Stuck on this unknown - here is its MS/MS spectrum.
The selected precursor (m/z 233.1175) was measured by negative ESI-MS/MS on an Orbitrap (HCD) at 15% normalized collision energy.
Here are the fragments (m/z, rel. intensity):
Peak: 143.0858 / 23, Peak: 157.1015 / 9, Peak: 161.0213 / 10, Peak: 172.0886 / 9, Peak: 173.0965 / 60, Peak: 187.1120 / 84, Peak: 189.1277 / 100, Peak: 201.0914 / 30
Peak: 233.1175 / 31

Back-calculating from [M-H]-, 233.1175 + 1.0073 yields a neutral mass of 234.1248 Da.
At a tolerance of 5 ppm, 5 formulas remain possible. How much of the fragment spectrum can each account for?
C8H19N4O2P +0.9 ppm, 21%
C7H15FN6O2 +3.1 ppm, 31%
C14H18O3 -3.5 ppm, 97%
The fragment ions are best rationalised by C14H18O3 (delta -3.5 ppm, RDBE 6).
Top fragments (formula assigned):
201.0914 C13H13O2-, loss of CH4O
189.1277 C13H17O-, loss of carbon dioxide (CO2)
187.1120 C13H15O-, loss of formic acid (or H2O + CO) (CH2O2)
173.0965 C12H13O-, loss of C2H4O2
172.0886 C12H12O-, loss of C2H5O2
157.1015 C12H13-, loss of C2H4O3
143.0858 C11H11-, loss of C3H6O3
Give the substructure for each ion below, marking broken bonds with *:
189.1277 *C1(c2ccc(C)c(C)c2)CCOCC1
187.1120 *C1(c2ccc(C)c(C)c2)CCOCC1
The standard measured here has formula C14H18O3 and structure C1CC(C(=O)O)(c2ccc(C)c(C)c2)CCO1.
